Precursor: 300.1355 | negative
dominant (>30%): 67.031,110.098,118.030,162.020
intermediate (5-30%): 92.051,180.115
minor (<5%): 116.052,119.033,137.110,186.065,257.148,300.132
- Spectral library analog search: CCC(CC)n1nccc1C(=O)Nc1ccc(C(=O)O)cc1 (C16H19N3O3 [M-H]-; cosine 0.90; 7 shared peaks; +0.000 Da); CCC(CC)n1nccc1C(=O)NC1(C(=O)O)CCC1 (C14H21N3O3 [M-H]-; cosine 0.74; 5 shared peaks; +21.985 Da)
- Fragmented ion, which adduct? [M-H]-
- Neutral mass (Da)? 301.1426
- Candidate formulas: C16H19N3O3 (+0.4 ppm), C8H23N5O5S (+2.6 ppm), C10H20N7O2P (+3.9 ppm), C15H24ClNO3 (-5.6 ppm), C14H16FN7 (-7.8 ppm); 30 CHNOPSFCl formulas within 10 ppm
- Deduce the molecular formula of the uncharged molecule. C16H19N3O3
- What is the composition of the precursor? C16H18N3O3-
- What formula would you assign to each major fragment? 180.115 C9H14N3O-; 162.020 C8H4NO3-; 118.030 C7H4NO-; 92.051 C6H6N-; 67.031 C3H3N2-
- Top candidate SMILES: CCC(CC)n1nccc1C(=O)Nc1cccc(C(=O)O)c1
- Instrument: Bruker timsTOF Pro 2
- Collision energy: 40 eV
- CCS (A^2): 173.6
